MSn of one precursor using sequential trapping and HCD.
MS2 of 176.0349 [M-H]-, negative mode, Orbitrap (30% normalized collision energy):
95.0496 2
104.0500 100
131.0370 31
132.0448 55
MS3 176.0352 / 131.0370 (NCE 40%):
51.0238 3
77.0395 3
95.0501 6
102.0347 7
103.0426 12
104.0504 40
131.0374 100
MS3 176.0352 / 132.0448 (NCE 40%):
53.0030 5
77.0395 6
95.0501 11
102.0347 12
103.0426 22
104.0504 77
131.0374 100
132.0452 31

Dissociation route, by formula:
C9H6NO3-, minus CHO2 gives C8H5NO-
C9H6NO3-, minus CO2 gives C8H6NO-
Assigned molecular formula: C9H7NO3
Connectivity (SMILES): O=C(O)c1ccc(-c2ccco2)[nH]1
